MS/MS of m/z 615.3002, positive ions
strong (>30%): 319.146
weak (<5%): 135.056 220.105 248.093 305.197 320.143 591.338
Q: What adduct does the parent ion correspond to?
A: [2M+Na]+
Q: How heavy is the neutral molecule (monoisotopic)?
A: 296.1558
Q: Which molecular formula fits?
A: C15H24N2O2S
Q: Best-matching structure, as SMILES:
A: COC1(C)CC(NC(=O)CCCc2nccs2)C1(C)C
Q: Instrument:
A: Bruker timsTOF Pro 2
Q: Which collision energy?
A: 60 eV
Q: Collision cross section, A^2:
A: 244.9
